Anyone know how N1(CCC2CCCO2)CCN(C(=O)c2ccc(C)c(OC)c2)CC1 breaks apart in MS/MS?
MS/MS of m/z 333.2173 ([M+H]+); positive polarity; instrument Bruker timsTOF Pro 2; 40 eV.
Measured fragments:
  [77.039,3] = C6H5+
  [91.055,13] = C7H7+
  [121.065,17] = C8H9O+
  [149.060,100] = C9H9O2+
